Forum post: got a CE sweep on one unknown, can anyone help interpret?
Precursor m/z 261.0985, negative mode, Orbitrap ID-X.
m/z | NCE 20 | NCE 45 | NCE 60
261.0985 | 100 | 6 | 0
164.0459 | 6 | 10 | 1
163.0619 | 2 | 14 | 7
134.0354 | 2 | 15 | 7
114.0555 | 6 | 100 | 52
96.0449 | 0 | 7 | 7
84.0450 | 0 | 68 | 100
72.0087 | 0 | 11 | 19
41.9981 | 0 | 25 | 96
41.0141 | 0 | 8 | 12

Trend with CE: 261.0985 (C12H13N4O3-) dominant early, 84.0450 (C4H6NO-) dominant late.
- Name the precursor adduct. [M-H]-
- Assigned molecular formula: C12H14N4O3
- Canonical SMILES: O=C(NCc1nc(-c2ccco2)n[nH]1)C1CCCO1
